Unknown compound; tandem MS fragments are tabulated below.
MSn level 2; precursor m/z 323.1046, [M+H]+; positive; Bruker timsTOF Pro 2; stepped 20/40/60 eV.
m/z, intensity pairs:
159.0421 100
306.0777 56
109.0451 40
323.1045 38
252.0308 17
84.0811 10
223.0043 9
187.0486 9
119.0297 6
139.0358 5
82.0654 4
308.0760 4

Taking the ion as [M+H]+, the neutral mass is 323.1046 - 1.0073 = 322.0973 Da.
69 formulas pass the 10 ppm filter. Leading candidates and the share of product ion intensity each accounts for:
C16H19FN2S2 -0.1 ppm, 99%
C11H11F5N6 +2.4 ppm, 95%
C15H15FN2O5 +2.6 ppm, 99%
C13H17F3N2O2S +3.2 ppm, 99%
C11H14N8O2S +4.0 ppm, 99%
Fragment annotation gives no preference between C13H17F3N2O2S and C16H19FN2S2; C13H17F3N2O2S is the formula (+3.2 ppm, RDBE 5).
Fragment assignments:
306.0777 C13H15F3NO2S+, loss of ammonia (H3N)
252.0308 C9H9F3NO2S+, loss of C4H9N
223.0043 C8H6F3O2S+, loss of C5H12N2
159.0421 C8H6F3+, loss of C5H12N2O2S
84.0811 C5H10N+, loss of C8H8F3NO2S
Formula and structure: C13H17F3N2O2S; Cc1ccc(C(F)(F)F)cc1S(=O)(=O)N1CCCC1CN
